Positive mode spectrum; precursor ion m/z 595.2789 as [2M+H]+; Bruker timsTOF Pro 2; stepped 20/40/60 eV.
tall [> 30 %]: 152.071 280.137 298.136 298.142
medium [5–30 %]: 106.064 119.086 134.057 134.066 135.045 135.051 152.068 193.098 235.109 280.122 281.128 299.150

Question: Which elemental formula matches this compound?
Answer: C18H19NO3
Question: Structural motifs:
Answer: carboxylic acid; amide; benzene ring
Question: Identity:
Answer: 3-{[3-(3-methylphenyl)propanamido]methyl}benzoic acid
Question: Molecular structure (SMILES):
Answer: Cc1cccc(CCC(=O)NCc2cccc(C(=O)O)c2)c1
